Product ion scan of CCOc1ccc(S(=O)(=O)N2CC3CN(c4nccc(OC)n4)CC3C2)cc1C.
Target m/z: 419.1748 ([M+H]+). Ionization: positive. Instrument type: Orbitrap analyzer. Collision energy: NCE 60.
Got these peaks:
199.042 / 23 <C9H11O3S+>
190.097 / 36 <C10H12N3O+>
179.092 / 38
178.097 / 19 <C9H12N3O+>
177.089 / 25 <C9H11N3O+>
176.081 / 88 <C9H10N3O+>
163.086 / 100 <C9H11N2O+>
153.090 / 55
152.081 / 58 <C7H10N3O+>
151.075 / 45
140.081 / 30 <C6H10N3O+>
138.066 / 27 <C6H8N3O+>
126.066 / 29 <C5H8N3O+>
124.063 / 35
123.043 / 76
115.054 / 25 <C9H7+>
109.064 / 22 <C7H9O+>
105.070 / 24 <C8H9+>
91.054 / 78 <C7H7+>
79.054 / 63 <C6H7+>
